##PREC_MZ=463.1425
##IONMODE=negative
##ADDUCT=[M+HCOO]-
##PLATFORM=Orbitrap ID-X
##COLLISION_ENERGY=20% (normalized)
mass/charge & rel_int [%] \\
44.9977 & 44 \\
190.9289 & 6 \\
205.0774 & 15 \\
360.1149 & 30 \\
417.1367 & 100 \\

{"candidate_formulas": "C23H19FN4O3 (+0.4 ppm), C18H22F4N4OS (-1.8 ppm), C11H22F3N8O4P (-2.6 ppm), C23H22N4O2S (-4.9 ppm); 95 CHNOPSFCl formulas within 5 ppm", "formula": "C23H19FN4O3", "precursor_ion": "C24H20FN4O5-", "fragments": "417.1367 C23H18FN4O3-, 360.1149 C21H15FN3O2-", "smiles": "C#CCNC(=O)c1cccc(-c2noc(C3CC(=O)N(C)C3c3ccc(F)cc3)n2)c1"}
